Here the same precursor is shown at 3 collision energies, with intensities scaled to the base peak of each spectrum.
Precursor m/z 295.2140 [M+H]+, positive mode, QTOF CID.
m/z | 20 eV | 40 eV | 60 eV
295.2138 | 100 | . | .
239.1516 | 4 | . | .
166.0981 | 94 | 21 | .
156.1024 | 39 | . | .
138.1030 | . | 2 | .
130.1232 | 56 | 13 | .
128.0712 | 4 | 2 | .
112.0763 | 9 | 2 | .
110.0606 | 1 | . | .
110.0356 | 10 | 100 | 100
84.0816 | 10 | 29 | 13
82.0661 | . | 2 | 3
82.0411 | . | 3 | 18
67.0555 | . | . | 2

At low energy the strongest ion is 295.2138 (C15H27N4O2+), but at high energy 110.0356 (C4H4N3O+) outgrows it.
What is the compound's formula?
C15H26N4O2
Any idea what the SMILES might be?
CCOCC1CCN(C(=O)Nc2cnn(CC(C)C)c2)C1
